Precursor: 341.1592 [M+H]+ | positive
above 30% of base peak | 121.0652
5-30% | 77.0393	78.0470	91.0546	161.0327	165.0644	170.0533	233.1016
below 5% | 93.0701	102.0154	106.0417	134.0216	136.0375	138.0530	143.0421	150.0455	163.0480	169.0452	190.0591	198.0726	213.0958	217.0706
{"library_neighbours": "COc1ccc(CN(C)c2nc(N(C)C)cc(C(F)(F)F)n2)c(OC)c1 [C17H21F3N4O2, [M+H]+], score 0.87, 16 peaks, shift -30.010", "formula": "C16H19F3N4O", "fragments": "161.0327 C6H4F3N2+, 121.0652 C8H9O+, 91.0546 C7H7+", "diagnostic_ions": "121.0652 = methoxybenzyl; 91.0546 = benzyl/tropylium", "smiles": "COc1ccc(CN(C)c2nc(N(C)C)cc(C(F)(F)F)n2)cc1", "instrument": "Bruker timsTOF Pro 2", "collision_energy": "60 eV", "ccs": "172.3"}
